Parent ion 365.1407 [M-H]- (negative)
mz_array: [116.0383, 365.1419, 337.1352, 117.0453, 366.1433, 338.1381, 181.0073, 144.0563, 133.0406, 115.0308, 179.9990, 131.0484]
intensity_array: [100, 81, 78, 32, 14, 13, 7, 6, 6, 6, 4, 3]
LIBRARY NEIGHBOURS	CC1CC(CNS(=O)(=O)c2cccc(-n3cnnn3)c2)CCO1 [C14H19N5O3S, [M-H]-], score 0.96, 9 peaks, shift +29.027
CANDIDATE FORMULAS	C15H22N6O3S (+1.5 ppm), C14H23F5O5 (+3.9 ppm), C12H21ClF2N8O (-4.1 ppm), C17H28F2O2S2 (-5.2 ppm), C23H23FOS (+7.1 ppm); 90 CHNOPSFCl formulas within 10 ppm
FORMULA	C15H22N6O3S
SMILES	CC1CN(CCNS(=O)(=O)c2cccc(-n3cnnn3)c2)CC(C)O1
INSTRUMENT	Bruker timsTOF Pro 2
COLLISION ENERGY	20/40/60 eV combined
CCS	188.5
